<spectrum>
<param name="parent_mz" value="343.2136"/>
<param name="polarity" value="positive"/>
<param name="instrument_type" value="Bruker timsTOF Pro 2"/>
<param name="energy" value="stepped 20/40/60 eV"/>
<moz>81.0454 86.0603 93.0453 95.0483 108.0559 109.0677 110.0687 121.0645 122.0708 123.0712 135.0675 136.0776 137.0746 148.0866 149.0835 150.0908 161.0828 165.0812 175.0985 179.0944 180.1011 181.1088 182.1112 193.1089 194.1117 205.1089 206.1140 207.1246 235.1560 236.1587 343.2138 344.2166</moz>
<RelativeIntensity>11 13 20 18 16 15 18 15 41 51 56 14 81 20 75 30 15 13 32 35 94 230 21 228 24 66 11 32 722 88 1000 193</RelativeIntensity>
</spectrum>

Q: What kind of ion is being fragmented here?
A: [M+H]+
Q: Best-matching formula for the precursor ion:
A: C19H27N4O2+
Q: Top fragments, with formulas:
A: 235.1560 C12H19N4O+; 205.1089 C10H13N4O+; 193.1089 C9H13N4O+; 181.1088 C8H13N4O+; 179.0944 C8H11N4O+; 149.0835 C7H9N4+; 135.0675 C6H7N4+; 122.0708 C6H8N3+
Q: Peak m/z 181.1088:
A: C8H13N4O+
Q: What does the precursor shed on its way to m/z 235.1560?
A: C7H8O
Q: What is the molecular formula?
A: C19H26N4O2
Q: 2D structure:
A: c1(NCC(CC)Oc2cccc(C)c2)cc(N2CCOCC2)ncn1
